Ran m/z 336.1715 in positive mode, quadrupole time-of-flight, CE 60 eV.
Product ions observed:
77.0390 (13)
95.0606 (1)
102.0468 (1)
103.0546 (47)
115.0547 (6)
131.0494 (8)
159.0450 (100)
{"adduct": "[M+H]+", "formula": "C20H21N3O2", "smiles": "Cc1c(C(=O)N2CCC(Nc3cccnc3)CC2)oc2ccccc12"}
